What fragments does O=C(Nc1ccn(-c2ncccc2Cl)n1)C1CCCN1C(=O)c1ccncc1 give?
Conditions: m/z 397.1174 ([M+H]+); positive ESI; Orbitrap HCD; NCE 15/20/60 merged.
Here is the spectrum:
78.033: 17
106.028: 100
175.087: 76
203.082: 42
397.117: 9
